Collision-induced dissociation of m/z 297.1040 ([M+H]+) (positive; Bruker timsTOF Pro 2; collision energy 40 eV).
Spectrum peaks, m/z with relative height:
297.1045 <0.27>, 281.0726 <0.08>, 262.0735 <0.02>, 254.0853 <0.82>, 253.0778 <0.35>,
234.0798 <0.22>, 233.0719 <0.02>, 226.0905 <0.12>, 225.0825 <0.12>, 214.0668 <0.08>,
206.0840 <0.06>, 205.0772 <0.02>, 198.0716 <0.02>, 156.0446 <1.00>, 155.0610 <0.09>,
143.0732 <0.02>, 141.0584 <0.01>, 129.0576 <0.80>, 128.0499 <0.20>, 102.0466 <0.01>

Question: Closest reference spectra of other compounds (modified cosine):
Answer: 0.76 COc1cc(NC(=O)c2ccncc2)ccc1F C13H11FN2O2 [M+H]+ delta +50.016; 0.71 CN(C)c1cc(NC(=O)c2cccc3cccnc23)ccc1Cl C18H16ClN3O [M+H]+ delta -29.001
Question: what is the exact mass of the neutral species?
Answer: 296.0961
Question: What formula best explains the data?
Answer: C17H13FN2O2
Question: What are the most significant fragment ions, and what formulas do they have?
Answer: 254.0853 C15H11FN2O+; 156.0446 C10H6NO+; 129.0576 C9H7N+
Question: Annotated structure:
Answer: c1c(OC)ccc(F)c1NC(=O)c1ccc2ncccc2c1
